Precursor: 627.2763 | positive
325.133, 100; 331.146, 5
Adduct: [2M+Na]+
Neutral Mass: 302.1431
Formula: C17H19FN2O2
Fragments: 325.133 C17H19FN2NaO2+
Instrument: Bruker timsTOF Pro 2
Collision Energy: 20/40/60 eV combined
Ccs: 251.6
